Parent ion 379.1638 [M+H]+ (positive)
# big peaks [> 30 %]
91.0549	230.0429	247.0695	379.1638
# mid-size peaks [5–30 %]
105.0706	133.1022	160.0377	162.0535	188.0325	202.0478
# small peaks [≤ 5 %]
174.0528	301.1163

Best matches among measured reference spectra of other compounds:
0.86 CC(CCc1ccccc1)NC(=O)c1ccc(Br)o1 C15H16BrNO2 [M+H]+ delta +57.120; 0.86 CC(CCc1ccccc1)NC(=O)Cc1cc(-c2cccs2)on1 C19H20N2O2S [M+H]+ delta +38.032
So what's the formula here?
C20H21F3N2O2
Identify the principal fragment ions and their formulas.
247.0695 C10H10F3N2O2+, 230.0429 C10H7F3NO2+, 160.0377 C7H5F3N+
Deduced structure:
CC(=O)Nc1cc(C(=O)NCC(C)(C)c2ccccc2)cc(C(F)(F)F)c1
Record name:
3-acetamido-N-(2-methyl-2-phenylpropyl)-5-(trifluoromethyl)benzamide
MS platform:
Bruker timsTOF Pro 2
Which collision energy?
stepped 20/40/60 eV
Collision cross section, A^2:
189.0
